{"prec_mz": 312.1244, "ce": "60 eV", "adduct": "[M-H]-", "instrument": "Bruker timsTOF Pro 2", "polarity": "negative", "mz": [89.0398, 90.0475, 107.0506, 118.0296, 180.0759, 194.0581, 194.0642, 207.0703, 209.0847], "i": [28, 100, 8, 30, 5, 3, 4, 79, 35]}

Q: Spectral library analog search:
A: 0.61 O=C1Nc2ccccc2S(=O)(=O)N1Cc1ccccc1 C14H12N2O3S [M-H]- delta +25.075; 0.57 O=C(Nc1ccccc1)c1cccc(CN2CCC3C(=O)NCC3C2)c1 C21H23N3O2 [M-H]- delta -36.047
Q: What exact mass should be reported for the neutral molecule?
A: 313.1314
Q: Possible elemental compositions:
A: C18H19NO4 (+0.9 ppm), C12H25Cl2N3O2 (-2.3 ppm), C13H19F4NO3 (+5.0 ppm); 37 CHNOPSFCl formulas within 10 ppm
Q: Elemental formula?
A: C18H19NO4
Q: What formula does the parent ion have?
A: C18H18NO4-
Q: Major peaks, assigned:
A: 209.0847 C14H11NO-; 207.0703 C14H9NO-; 90.0475 C7H6-
Q: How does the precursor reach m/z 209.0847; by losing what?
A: C4H7O3
Q: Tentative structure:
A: CC(C)OCc1ccc(C(=O)Nc2ccccc2C(=O)O)cc1
Q: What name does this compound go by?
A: 2-{4-[(propan-2-yloxy)methyl]benzamido}benzoic acid
